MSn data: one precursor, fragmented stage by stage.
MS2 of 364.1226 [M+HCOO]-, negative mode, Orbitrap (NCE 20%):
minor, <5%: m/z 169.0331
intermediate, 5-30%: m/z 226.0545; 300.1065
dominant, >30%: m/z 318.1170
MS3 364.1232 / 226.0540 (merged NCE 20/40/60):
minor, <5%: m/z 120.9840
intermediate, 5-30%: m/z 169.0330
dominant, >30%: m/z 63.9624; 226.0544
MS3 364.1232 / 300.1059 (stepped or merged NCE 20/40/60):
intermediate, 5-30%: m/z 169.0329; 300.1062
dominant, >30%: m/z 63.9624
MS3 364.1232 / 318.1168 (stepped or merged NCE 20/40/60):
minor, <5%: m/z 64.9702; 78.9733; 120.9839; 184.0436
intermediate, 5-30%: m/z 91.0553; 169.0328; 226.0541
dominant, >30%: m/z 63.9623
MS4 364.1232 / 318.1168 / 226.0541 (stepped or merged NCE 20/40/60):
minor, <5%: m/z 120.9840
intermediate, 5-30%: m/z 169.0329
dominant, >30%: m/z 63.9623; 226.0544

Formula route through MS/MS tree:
C18H22NO5S-, minus C8H10O2 gives C10H12NO3S-
C18H22NO5S-, minus CH4O3 gives C17H18NO2S-
C18H22NO5S-, minus CH2O2 gives C17H20NO3S-, minus C7H8 gives C10H12NO3S-
Which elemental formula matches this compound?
C17H21NO3S
What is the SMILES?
C(c1ccccc1)C(O)CNS(=O)(=O)Cc1cccc(C)c1
